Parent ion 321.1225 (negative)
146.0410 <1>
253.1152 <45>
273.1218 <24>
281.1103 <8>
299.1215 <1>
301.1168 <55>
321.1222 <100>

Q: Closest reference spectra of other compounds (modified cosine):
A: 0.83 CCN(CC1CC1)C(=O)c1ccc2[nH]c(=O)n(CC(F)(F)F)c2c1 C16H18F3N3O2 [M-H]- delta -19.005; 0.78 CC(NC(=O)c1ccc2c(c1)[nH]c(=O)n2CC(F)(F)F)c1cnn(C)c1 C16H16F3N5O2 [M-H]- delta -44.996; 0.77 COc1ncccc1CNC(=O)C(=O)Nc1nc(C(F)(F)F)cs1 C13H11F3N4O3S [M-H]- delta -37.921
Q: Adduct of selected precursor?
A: [M-H]-
Q: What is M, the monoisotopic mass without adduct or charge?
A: 322.1293
Q: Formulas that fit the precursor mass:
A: C17H17F3N2O (+1.5 ppm), C17H20F2N2S (-5.4 ppm), C14H26O4S2 (+7.8 ppm); 48 CHNOPSFCl formulas within 10 ppm
Q: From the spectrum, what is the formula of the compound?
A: C17H17F3N2O
Q: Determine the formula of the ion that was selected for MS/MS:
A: C17H16F3N2O-
Q: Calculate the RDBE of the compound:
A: 9
Q: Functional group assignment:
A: amide, benzene ring, pyridine, aryl fluoride
Q: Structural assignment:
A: O=C(NC1(C(F)F)CCCCC1)c1cnc2c(F)cccc2c1
Q: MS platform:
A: Bruker timsTOF Pro 2
Q: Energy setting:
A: 20 eV
Q: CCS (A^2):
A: 172.8
